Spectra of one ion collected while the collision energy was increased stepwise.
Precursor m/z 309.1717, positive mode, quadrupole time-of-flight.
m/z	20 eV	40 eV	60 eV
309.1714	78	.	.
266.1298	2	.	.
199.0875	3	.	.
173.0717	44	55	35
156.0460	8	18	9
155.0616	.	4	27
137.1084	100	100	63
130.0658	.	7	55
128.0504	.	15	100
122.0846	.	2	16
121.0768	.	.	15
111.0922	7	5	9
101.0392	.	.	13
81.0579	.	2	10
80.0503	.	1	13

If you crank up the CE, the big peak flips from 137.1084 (C8H13N2+) to 128.0504 (C9H6N+).
{"adduct": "[M+H]+", "fragments": "173.0717 C10H9N2O+; 156.0460 C10H6NO+; 155.0616 C10H7N2+; 137.1084 C8H13N2+; 130.0658 C9H8N+; 128.0504 C9H6N+; 122.0846 C7H10N2+; 121.0768 C7H9N2+", "formula": "C18H20N4O", "smiles": "Cc1nn(C)c(C)c1C(C)NC(=O)c1cccc2ncccc12"}
